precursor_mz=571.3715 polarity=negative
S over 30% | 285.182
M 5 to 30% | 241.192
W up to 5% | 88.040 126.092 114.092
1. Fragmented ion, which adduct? [2M-H]-
2. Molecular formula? C14H26N2O4
3. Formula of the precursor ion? C28H51N4O8-
4. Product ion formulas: 285.182 C14H25N2O4-; 241.192 C13H25N2O2-; 88.040 C3H6NO2-
5. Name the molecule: 2-[2-(2,6-dimethylmorpholin-4-yl)-N,3-dimethylbutanamido]acetic acid
6. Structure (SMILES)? C(=O)(O)CN(C)C(=O)C(C(C)C)N1CC(C)OC(C)C1
7. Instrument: Bruker timsTOF Pro 2
8. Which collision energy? 40 eV
9. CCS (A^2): 242.5
